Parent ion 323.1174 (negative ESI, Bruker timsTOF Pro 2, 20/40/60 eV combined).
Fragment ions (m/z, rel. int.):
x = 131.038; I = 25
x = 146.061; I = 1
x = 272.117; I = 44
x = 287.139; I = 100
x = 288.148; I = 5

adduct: [M+Cl]-
fragments: 288.148 C16H20N2O3-, 287.139 C16H19N2O3-, 272.117 C15H16N2O3-
neutral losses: Cl (a chlorine radical) to 288.148; ClH (hydrogen chloride) to 287.139
formula: C16H20N2O3
smiles: COc1ccc2[nH]c(C(=O)NCC3CCCC3O)cc2c1
